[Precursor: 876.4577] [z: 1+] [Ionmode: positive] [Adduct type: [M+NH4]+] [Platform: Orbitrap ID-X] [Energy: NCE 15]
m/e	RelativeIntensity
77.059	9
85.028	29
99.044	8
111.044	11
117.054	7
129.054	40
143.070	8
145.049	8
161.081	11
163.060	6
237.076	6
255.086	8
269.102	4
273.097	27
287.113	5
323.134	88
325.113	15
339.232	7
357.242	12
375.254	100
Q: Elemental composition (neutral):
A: C42H66O18
Q: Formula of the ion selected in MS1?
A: C42H70NO18+
Q: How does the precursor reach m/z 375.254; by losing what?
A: C19H35NO14
Q: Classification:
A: Steroid lactones
Q: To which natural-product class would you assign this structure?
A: Terpenoids / Steroids
Q: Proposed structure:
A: COC1C(O)C(OC2CCC3(C)C(CCC4C3CCC3(C)C(C5=CC(=O)OC5)CCC43O)C2)OC(C)C1OC1OC(COC2OC(CO)C(O)C(O)C2O)C(O)C(O)C1O
Q: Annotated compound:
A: Thevetin B
